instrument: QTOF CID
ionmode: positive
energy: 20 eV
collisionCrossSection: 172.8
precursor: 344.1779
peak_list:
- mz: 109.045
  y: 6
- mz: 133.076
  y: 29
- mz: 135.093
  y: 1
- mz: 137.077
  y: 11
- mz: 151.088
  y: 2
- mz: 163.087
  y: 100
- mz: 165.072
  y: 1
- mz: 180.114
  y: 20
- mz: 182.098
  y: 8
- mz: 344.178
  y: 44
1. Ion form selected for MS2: [M+H]+
2. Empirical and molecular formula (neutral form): C19H22FN3O2
3. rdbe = 10
4. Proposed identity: 3-(2-fluorophenyl)-2-methyl-N-[4-(pyrimidin-2-yl)oxan-4-yl]propanamide
5. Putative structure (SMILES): c1ccc(CC(C)C(=O)NC2(c3ncccn3)CCOCC2)c(F)c1
